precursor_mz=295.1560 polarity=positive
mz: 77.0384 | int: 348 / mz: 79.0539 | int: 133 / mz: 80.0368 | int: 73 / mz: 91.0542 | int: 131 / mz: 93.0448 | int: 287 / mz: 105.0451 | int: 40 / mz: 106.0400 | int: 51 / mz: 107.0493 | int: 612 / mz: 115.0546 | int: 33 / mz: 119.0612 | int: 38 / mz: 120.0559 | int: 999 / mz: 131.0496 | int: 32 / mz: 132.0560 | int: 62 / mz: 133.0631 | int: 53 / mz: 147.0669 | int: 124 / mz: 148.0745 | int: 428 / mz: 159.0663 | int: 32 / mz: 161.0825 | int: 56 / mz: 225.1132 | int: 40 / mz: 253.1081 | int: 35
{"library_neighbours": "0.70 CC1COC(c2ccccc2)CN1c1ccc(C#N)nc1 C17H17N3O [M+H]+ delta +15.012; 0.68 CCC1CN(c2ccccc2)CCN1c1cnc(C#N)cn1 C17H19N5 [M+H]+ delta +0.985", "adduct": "[M+H]+", "candidate_formulas": "C17H18N4O (+2.3 ppm), C15H23N2O2P (-3.4 ppm), C9H22N6O3S (+4.5 ppm), C12H18F4N4 (+6.7 ppm), C11H23ClN4O3 (+9.7 ppm); 21 CHNOPSFCl formulas within 10 ppm", "formula": "C17H18N4O", "diagnostic_ions": "91.0542 = benzyl/tropylium, 77.0384 = phenyl", "smiles": "C=CCOc1cccc(CNc2cnc3[nH]nc(C)c3c2)c1", "instrument": "Bruker timsTOF Pro 2", "collision_energy": "60 eV", "ccs": "176.9"}
